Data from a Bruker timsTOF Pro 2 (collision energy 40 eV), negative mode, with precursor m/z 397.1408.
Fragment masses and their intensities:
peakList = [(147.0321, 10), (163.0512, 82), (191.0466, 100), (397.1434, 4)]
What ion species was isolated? [M-H]-. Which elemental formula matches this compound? C21H22N2O6. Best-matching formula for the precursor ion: C21H21N2O6-. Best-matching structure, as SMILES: CCOC(=O)CC(NC(=O)c1ccc2c(c1)OCC(=O)N2)c1cccc(OC)c1.
